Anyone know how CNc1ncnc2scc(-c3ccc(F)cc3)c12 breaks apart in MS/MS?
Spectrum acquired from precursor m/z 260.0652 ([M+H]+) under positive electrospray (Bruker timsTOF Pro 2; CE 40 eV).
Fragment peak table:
peakList = [(158.0409, 9), (165.0175, 9), (173.0530, 17), (185.0516, 7), (186.0595, 8), (200.0751, 15), (204.0285, 17), (218.0314, 100), (229.0238, 13), (233.0553, 25), (244.0351, 49), (260.0658, 79)]
Ion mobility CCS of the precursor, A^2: 153.8
